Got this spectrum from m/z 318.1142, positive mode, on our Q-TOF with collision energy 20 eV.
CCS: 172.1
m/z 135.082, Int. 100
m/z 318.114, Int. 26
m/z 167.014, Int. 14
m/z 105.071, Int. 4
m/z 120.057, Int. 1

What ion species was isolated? [M+H]+
Neutral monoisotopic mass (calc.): 317.1063
Which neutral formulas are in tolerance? C14H17F2NO5 (-1.8 ppm), C17H16FNO4 (+1.9 ppm), C15H13F2N5O (-6.0 ppm), C10H25ClN3O2PS (-7.7 ppm), C14H20FNO4S (-8.8 ppm); 53 CHNOPSFCl formulas within 10 ppm
Neutral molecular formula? C17H16FNO4
Formula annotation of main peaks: 167.014 C8H4FO3+
Elucidated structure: COc1ccccc1CCNC(=O)c1ccc(C(=O)O)cc1F
